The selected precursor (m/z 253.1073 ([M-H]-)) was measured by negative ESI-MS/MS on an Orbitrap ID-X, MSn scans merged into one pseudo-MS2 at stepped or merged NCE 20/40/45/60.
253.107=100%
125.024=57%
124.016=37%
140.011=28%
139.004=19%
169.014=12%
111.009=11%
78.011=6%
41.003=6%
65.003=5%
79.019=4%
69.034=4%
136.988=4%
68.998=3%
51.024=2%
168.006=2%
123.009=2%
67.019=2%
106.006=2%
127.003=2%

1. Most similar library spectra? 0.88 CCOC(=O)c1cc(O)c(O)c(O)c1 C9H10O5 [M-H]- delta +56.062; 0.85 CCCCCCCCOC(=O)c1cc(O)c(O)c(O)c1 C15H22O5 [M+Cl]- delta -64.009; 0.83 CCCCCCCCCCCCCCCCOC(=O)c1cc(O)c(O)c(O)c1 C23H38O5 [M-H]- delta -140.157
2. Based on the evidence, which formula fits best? C13H18O5
3. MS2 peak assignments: 169.014 C7H5O5-, 140.011 C6H4O4-, 139.004 C6H3O4-, 125.024 C6H5O3-, 124.016 C6H4O3-
4. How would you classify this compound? Benzenoids > Benzene and substituted derivatives > Benzoic acids and derivatives
5. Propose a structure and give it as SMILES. CCCCCCOC(=O)c1cc(O)c(O)c(O)c1
6. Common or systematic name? Hexyl gallate
